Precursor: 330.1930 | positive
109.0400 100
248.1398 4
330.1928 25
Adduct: [M+H]+
Neutral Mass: 329.1852
Formula: C17H23N5O2
Precursor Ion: C17H24N5O2+
Fragments: 248.1398 C13H18N3O2+; 109.0400 C5H5N2O+
Groups: amide; pyrrolidine; pyrazole
Smiles: O=C(c1cnn(C)c1)N1CC2CCCC2(c2nc(C(C)C)no2)C1
Instrument: Bruker timsTOF Pro 2
Collision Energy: 20/40/60 eV combined
Ccs: 176.9
